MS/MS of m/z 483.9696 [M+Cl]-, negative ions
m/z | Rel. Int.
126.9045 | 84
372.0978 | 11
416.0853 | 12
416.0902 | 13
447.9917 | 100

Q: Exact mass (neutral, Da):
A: 449.0003
Q: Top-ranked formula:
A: C15H17ClIN3O3
Q: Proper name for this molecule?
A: K-Ras(G12C) inhibitor 12
Q: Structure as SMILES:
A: c1(I)cc(NCC(=O)N2CCN(C(=O)C=C)CC2)c(O)cc1Cl
Q: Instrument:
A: Orbitrap ID-X
Q: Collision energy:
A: merged NCE 15/20/60
